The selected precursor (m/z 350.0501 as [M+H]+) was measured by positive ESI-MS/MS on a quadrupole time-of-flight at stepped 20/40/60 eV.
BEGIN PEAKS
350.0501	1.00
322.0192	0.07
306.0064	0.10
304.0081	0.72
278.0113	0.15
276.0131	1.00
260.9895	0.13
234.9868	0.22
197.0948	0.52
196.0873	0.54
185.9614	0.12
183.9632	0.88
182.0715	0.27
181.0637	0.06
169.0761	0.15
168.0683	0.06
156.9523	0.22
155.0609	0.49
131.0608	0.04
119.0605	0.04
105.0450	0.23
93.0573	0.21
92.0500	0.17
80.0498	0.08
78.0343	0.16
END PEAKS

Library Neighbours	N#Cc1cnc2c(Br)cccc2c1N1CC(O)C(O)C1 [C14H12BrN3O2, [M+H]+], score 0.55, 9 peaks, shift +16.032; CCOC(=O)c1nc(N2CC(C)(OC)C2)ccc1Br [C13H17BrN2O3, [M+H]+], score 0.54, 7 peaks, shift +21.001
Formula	C15H16BrN3O2
Smiles	CCOC(=O)c1nc(N(C)Cc2ccncc2)ccc1Br
Name	ethyl 3-bromo-6-{methyl[(pyridin-4-yl)methyl]amino}pyridine-2-carboxylate
